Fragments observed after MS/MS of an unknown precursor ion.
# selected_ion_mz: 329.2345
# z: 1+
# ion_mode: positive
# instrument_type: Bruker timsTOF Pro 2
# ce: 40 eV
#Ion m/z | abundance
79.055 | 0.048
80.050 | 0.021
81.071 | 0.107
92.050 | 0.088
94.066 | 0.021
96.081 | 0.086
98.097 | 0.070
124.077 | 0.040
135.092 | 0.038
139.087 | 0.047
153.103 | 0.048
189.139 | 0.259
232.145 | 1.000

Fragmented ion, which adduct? [M+H]+. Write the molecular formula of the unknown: C19H28N4O. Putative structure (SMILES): CC12CC(CN1C(=O)NCC1CCN(Cc3ccncc3)CC1)C2. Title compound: 1-methyl-N-({1-[(pyridin-4-yl)methyl]piperidin-4-yl}methyl)-2-azabicyclo[2.1.1]hexane-2-carboxamide.
